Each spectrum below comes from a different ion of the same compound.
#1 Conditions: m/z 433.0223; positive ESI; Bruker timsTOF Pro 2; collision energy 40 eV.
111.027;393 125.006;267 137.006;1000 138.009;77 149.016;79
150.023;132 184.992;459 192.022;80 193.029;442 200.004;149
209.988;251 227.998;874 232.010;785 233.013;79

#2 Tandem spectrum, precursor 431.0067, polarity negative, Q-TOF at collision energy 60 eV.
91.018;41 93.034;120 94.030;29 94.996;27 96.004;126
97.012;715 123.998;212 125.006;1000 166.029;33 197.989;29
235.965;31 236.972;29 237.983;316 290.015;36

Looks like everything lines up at 432.0150 from 433.0223 as [M+H]+; 432.0140 from 431.0067 as [M-H]- neutral.
1. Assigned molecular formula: C17H18Cl2N2O3S2
2. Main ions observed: from the [M+H]+ precursor, 232.010 C8H10NO3S2+, 227.998 C10H8Cl2NO+, 184.992 C9H7Cl2+, 137.006 C7H5OS+, 111.027 C6H7S+
3. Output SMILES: CS(=O)(=O)NCCc1ccc(C(=O)N2CCc3c(ccc(Cl)c3Cl)C2)s1
